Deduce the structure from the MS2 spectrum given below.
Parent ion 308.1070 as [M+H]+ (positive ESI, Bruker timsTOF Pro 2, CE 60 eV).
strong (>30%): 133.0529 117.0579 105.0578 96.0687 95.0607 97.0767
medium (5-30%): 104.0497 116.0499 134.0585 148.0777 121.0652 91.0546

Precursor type [M+H]+; M(neutral) = 308.1070 - 1.0073 = 307.0997 Da.
How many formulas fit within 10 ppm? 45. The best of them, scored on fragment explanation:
C14H15ClFN5 -0.9 ppm, 100%
C12H11F2N7O +1.3 ppm, 100%
C14H17N3O3S +2.2 ppm, 100%
C9H12F3N7O2 -2.4 ppm, 100%
C12H14FN7S -5.9 ppm, 100%
Fragment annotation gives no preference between C14H17N3O3S and C14H15ClFN5; C14H17N3O3S is the formula (+2.2 ppm, RDBE 8).
With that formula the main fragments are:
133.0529 C8H7NO+, loss of C6H11N2O2S
121.0652 C8H9O+, loss of C6H9N3O2S
117.0579 C8H7N+, loss of C6H11N2O3S
116.0499 C8H6N+, loss of C6H12N2O3S
105.0578 C7H7N+, loss of C7H11N2O3S
104.0497 C7H6N+, loss of C7H12N2O3S
97.0767 C5H9N2+, loss of C9H9NO3S
96.0687 C5H8N2+, loss of C9H10NO3S
95.0607 C5H7N2+, loss of C9H11NO3S
Candidate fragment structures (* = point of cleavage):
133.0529 *Oc1ccc2c(c1)CCN2*
121.0652 *Cc1cc(OC)ccc1*
117.0579 *c1ccc2c(c1)CCN2*
116.0499 *c1ccc2c(c1)CCN2*
ID: c1(OC)ccc2c(c1)CCN2S(=O)(=O)c1c(C)n[nH]c1C  FORMULA: C14H17N3O3S
